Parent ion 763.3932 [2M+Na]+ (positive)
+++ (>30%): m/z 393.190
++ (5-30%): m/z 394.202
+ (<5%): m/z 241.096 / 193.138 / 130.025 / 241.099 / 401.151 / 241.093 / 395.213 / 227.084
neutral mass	370.2005
formula	C20H26N4O3
fragments	393.190 C20H26N4NaO3+
groups	amide, urea, benzene ring, pyridine
smiles	N(Cc1cccnc1OCC)C(=O)NCC(=O)Nc1c(C)cc(C)cc1C
name	2-({[(2-ethoxypyridin-3-yl)methyl]carbamoyl}amino)-N-(2,4,6-trimethylphenyl)acetamide
instrument	Bruker timsTOF Pro 2
collision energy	stepped 20/40/60 eV
ccs	271.6
